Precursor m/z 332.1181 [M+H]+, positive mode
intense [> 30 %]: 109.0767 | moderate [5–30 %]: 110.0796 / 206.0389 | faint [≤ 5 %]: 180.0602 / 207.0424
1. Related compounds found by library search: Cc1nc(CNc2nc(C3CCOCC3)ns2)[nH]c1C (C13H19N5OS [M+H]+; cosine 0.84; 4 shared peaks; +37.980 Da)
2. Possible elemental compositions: C13H11F2N9 (+0.8 ppm), C15H17N5O2S (+1.6 ppm), C13H22N3O3PS (-3.4 ppm); 57 CHNOPSFCl formulas within 10 ppm
3. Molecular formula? C15H17N5O2S
4. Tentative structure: Cc1nc(-c2cnn(C)c2)sc1C(=O)OCCCn1cccn1
5. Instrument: Bruker timsTOF Pro 2
6. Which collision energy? 20 eV
7. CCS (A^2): 176.2
